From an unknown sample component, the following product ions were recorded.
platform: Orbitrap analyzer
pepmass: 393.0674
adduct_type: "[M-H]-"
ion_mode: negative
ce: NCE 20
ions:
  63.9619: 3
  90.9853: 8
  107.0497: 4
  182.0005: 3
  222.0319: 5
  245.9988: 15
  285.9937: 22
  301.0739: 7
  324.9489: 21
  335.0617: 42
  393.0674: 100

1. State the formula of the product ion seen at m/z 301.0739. C16H14ClN2O2-
2. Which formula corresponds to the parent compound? C18H19ClN2O4S
3. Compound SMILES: S1(=O)(=O)CCCN1c1cc(NC(=O)COc2cccc(C)c2)ccc1Cl
